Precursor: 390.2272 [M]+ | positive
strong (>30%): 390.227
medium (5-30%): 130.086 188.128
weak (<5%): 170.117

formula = C22H32NO5+
fragments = 188.128 C9H18NO3+, 130.086 C6H12NO2+
smiles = CCOC(=O)C[N+]1(C)CCC(OC(=O)C(O)(c2ccccc2)C2CCCC2)C1
name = Sofpironium
instrument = Orbitrap ID-X
collision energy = 20% (normalized)
